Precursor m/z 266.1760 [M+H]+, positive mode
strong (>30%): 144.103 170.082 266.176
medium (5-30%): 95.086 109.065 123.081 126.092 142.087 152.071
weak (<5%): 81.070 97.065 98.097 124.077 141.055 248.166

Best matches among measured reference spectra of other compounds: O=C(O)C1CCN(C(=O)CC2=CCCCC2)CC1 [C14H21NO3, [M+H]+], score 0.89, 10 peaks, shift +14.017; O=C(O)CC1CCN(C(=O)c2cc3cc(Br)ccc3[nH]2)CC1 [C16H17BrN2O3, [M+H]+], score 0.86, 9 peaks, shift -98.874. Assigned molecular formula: C15H23NO3. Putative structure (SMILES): CC1CCC(C(=O)O)CN1C(=O)CC1=CCCCC1. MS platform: Bruker timsTOF Pro 2. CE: 20 eV. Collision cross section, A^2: 163.9.
